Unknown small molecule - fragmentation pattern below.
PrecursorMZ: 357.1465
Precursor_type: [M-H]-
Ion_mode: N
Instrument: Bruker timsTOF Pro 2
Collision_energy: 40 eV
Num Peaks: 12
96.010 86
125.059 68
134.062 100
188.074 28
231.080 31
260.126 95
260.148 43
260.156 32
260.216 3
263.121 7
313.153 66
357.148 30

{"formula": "C19H22N2O5", "smiles": "O=C1CC(Cc2ccc(C(=O)NC3CCC(C(=O)O)CC3)cc2)C(=O)N1", "name": "4-{4-[(2,5-dioxopyrrolidin-3-yl)methyl]benzamido}cyclohexane-1-carboxylic acid"}
